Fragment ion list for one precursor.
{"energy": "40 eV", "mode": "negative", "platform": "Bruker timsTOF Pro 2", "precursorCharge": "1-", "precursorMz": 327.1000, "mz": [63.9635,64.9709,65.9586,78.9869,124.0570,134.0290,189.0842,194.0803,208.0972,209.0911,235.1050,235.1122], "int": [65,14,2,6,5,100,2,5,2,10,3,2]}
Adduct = [M-H]-
Neutral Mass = 328.1068
Precursor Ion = C12H18F3N2O3S-
Fragments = 134.0290 C4H8NO2S-; 64.9709 HO2S-; 63.9635 O2S-
Formula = C12H19F3N2O3S
Rdbe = 3
Groups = urea; trifluoromethyl
Smiles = O=C(NC1CCCC(C(F)(F)F)C1)N1CCS(=O)(=O)CC1
